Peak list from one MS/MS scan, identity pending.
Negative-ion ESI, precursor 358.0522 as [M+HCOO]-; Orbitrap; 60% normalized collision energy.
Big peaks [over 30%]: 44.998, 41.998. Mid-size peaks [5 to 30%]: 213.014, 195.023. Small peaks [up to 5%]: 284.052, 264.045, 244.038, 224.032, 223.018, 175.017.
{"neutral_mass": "313.0537", "precursor_ion": "C13H10F6NO4-", "formula": "C12H9F6NO2", "rdbe": "6", "smiles": "CC1NC(=O)OC1c1cc(C(F)(F)F)cc(C(F)(F)F)c1"}
